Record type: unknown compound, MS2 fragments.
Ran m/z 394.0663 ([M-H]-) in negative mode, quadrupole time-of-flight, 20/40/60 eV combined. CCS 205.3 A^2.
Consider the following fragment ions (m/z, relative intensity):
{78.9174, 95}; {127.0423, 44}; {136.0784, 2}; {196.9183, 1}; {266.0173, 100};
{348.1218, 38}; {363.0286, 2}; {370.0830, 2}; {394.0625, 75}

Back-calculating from [M-H]-, 394.0663 + 1.0073 yields a neutral mass of 395.0736 Da.
Elemental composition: C18H22BrNO4, +0.9 ppm, RDBE 8.
Interpreting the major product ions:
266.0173 C12H13BrNO-, loss of C6H8O3
78.9174 Br-, loss of C18H21NO4; bromide
The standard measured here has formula C18H22BrNO4 and structure CC(CC(=O)O)CC(=O)N1CC2(CCOCC2)c2ccc(Br)cc21.
Be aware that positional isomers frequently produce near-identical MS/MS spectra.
